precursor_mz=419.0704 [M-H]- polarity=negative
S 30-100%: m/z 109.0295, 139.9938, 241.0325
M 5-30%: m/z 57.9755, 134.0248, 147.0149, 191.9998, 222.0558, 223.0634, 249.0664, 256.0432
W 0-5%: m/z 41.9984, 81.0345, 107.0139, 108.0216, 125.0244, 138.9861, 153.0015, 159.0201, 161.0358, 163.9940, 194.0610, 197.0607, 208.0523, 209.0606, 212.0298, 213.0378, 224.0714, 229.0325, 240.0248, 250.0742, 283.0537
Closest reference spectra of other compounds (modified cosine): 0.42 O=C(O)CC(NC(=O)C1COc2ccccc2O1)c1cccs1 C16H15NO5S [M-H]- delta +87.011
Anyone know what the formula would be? C22H16N2O5S
Can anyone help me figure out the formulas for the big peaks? 147.0149 C8H5NS-, 134.0248 C7H4NO2-, 109.0295 C6H5O2-
Enter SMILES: c1(O)cc(C(=O)Nc2nc(-c3ccc(O)c(O)c3)c(-c3ccccc3)s2)ccc1O
Name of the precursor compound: COH29
Instrument: Orbitrap ID-X
Collision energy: NCE 60%
